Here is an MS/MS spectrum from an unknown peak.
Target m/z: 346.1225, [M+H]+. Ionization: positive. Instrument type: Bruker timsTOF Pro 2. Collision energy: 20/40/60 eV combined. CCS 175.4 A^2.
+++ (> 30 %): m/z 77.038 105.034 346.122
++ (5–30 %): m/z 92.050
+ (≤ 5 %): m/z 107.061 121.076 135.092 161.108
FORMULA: C17H19N3O3S
NAME: 1-benzoyl-N-methyl-N-[(pyridin-3-yl)methyl]azetidine-3-sulfonamide
SMILES: CN(Cc1cccnc1)S(=O)(=O)C1CN(C(=O)c2ccccc2)C1
